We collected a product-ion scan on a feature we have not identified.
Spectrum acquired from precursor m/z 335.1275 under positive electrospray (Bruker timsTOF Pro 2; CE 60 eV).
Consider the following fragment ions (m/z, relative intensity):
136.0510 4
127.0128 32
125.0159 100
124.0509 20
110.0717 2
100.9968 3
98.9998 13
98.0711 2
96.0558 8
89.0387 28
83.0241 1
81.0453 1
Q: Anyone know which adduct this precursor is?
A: [M+H]+
Q: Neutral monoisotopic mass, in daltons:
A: 334.1197
Q: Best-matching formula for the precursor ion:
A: C16H20ClN4O2+
Q: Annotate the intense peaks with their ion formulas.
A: 136.0510 C6H6N3O+; 125.0159 C7H6Cl+; 124.0509 C5H6N3O+; 96.0558 C4H6N3+; 89.0387 C7H5+
Q: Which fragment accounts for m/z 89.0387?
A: C7H5+
Q: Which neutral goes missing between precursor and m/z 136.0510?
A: C10H14ClNO
Q: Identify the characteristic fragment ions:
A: 125.0159 = chlorobenzyl
Q: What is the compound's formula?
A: C16H19ClN4O2
Q: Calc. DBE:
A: 9
Q: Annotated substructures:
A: amide, benzene ring, pyrazole, aryl chloride
Q: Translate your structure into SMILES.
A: CC(C)N(Cc1cccc(Cl)c1)C(=O)C(=O)Nc1ccn(C)n1
Q: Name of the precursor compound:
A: N'-[(3-chlorophenyl)methyl]-N-(1-methyl-1H-pyrazol-3-yl)-N'-(propan-2-yl)ethanediamide
